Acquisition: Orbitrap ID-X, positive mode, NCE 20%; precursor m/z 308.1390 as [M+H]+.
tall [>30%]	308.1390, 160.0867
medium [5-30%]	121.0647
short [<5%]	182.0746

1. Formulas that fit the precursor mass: C10H18F5N3O2 (-0.6 ppm), C15H21ClF3N (+0.9 ppm), C10H21N5O4S (+1.0 ppm), C18H17N3O2 (-1.2 ppm); 16 CHNOPSFCl formulas within 5 ppm
2. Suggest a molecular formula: C18H17N3O2
3. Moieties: amide; methoxy; benzene ring; pyrazole
4. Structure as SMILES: COc1cccc(CC(=O)Nc2ccc(-c3ccn[nH]3)cc2)c1
